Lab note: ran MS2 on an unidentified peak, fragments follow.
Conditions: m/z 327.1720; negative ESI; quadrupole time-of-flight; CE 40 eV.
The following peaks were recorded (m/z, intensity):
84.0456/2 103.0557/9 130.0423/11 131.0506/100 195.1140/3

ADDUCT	[M-H]-
NEUTRAL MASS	328.1787
PRECURSOR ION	C19H23N2O3-
FRAGMENTS	131.0506 C9H7O-, 130.0423 C9H6O-, 103.0557 C8H7-
FORMULA	C19H24N2O3
RDBE	9
GROUPS	amide, phenol, benzene ring, piperidine
SMILES	N(C(=O)C1CCN(C(=O)C2CC2)CC1)C1CCc2c(O)cccc21
NAME	1-cyclopropanecarbonyl-N-(4-hydroxy-2,3-dihydro-1H-inden-1-yl)piperidine-4-carboxamide
